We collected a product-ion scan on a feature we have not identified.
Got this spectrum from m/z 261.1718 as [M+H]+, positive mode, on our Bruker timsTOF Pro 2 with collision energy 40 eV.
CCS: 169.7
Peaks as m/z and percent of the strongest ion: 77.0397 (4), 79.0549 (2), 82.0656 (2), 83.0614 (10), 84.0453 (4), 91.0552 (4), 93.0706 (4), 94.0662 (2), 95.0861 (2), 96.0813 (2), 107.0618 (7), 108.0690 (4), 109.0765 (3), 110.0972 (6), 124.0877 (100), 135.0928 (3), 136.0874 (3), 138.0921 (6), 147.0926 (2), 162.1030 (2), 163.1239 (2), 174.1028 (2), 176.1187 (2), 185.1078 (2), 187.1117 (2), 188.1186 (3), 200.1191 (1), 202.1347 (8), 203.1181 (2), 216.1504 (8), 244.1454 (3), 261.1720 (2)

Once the [M+H]+ adduct is accounted for, M = 261.1718 - 1.0073 = 260.1645 Da.
Within 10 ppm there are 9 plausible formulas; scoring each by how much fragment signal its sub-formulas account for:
C11H21FN4O2 -1.3 ppm, 86%
C14H20N4O +3.1 ppm, 100%
C7H17FN10 +9.1 ppm, 91%
C11H24N4OS -9.8 ppm, 71%
C7H17FN10 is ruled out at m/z 216.1504, a fragment that C14H20N4O explains as C13H18N3+.
Since C14H20N4O explains more fragment intensity than any rival, it was chosen (+3.1 ppm, RDBE 7).
Assign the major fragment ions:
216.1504 C13H18N3+, loss of formamide (or NH3 + CO) (CH3NO)
202.1347 C12H16N3+, loss of C2H5NO
124.0877 C6H10N3+, loss of C8H11NO
107.0618 C6H7N2+, loss of C8H14N2O
83.0614 C4H7N2+, loss of C10H14N2O
All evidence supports C14H20N4O with the connectivity Cc1cc(NC2CCC(=O)NC2C2CC2)nc(C)n1.
